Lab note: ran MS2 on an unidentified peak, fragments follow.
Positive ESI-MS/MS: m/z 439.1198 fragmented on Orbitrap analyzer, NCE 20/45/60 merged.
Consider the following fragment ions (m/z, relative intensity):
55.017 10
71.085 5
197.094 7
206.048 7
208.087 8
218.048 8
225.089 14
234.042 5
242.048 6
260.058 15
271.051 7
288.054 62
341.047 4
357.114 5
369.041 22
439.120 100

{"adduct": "[M+H]+", "neutral_mass": "438.1129", "precursor_ion": "C19H24ClN4O4S+", "fragments": "369.041 C14H14ClN4O4S+; 288.054 C14H11ClN3O2+; 260.058 C13H11ClN3O+; 208.087 C13H10N3+; 55.017 C3H3O+", "formula": "C19H23ClN4O4S", "rdbe": "10", "groups": "lactam, sulfonamide, benzene ring, pyrazole, aryl chloride", "smiles": "Cc1nn2c(c1-c1ccc(Cl)c(S(=O)(=O)NCCC(C)C)c1)NC(=O)CCC2=O"}
